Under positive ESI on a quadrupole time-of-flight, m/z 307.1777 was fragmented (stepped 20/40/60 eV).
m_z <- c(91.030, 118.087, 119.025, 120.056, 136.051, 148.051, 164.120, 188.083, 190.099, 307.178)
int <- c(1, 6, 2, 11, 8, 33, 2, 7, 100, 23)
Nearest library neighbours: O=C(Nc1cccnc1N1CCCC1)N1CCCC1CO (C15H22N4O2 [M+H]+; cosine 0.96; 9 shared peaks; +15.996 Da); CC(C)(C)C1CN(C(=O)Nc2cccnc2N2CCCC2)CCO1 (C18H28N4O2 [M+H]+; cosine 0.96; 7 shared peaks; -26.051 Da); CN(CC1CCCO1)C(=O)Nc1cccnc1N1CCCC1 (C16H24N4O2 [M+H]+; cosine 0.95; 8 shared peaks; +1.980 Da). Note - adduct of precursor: [M+H]+. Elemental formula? C15H22N4O3. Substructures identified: alcohol, urea, pyridine, pyrrolidine. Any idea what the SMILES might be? O=C(Nc1cccnc1N1CCCC1)N1CC(O)CC1CO.
